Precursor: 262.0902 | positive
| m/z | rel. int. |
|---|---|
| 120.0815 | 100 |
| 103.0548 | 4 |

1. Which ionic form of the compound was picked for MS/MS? [M+H]+
2. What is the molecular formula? C14H15NO2S
3. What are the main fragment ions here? 120.0815 C8H10N+; 103.0548 C8H7+
4. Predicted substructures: sulfone, primary amine, benzene ring
5. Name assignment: 2-(benzenesulfonyl)-2-phenylethan-1-amine
6. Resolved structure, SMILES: NCC(c1ccccc1)S(=O)(=O)c1ccccc1
7. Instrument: Bruker timsTOF Pro 2
8. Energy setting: 20 eV
9. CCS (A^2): 160.8
